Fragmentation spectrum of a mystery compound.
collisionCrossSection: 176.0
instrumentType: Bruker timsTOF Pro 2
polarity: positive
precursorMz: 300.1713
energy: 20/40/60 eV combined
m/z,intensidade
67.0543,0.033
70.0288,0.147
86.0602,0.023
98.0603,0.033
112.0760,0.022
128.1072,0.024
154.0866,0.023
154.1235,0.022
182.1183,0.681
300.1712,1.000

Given [M+H]+, one obtains M = 300.1713 - 1.0073 = 299.1640 Da.
A 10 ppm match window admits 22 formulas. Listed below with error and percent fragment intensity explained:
C14H22FN3O3 -1.7 ppm, 100%
C17H21N3O2 +2.2 ppm, 100%
C15H26NO3P -3.4 ppm, 100%
C16H26ClNO2 -4.0 ppm, 100%
C14H25N3O2S -9.1 ppm, 100%
Equal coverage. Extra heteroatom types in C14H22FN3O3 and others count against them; C17H21N3O2 stands (+2.2 ppm, RDBE 9).
Diagnostic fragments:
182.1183 C10H16NO2+, loss of C7H6N2
98.0603 C5H8NO+, loss of C12H14N2O
70.0288 C3H4NO+, loss of C14H18N2O
67.0543 C5H7+, loss of C12H15N3O2
The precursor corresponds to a C17H21N3O2 species with structure O=C(CCn1cnc2ccccc21)N1CCOC(C2CC2)C1.
